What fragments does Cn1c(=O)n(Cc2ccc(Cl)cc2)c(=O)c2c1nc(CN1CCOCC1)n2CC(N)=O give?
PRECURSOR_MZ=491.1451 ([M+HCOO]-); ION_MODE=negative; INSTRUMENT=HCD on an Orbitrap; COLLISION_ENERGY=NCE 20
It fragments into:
mz,intensity,formula
41.9980,39,CNO-
44.9976,62,
256.1028,23,
445.1393,100,C20H22ClN6O4-
